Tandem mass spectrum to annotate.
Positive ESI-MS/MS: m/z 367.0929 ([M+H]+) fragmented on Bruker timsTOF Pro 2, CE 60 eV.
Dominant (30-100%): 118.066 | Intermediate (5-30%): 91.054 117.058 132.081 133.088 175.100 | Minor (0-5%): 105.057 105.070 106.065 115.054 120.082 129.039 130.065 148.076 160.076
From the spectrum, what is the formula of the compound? C17H16F2N2O3S. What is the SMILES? CC(=O)N1c2ccc(S(=O)(=O)Nc3ccc(F)c(F)c3)cc2CC1C.
